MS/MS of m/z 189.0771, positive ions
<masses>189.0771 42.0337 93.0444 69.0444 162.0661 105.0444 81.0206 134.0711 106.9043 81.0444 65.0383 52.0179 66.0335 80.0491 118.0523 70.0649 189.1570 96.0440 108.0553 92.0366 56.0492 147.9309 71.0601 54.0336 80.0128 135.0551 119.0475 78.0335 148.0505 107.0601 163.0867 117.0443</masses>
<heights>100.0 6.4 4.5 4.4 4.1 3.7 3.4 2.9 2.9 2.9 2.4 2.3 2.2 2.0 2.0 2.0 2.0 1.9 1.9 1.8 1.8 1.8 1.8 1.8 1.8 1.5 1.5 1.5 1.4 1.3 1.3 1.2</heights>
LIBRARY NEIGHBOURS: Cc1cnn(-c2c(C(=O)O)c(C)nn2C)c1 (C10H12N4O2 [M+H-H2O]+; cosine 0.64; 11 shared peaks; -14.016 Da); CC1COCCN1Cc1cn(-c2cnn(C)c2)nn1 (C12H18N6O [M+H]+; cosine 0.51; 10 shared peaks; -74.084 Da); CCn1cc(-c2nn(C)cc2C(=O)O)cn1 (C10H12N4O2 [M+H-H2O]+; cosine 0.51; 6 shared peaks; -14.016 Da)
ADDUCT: [M+H-H2O]+
FORMULA: C9H10N4O2
SMILES: Cc1nn(C)c(-n2cccn2)c1C(=O)O
INSTRUMENT: Orbitrap ID-X
COLLISION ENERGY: NCE 20/45/60 merged
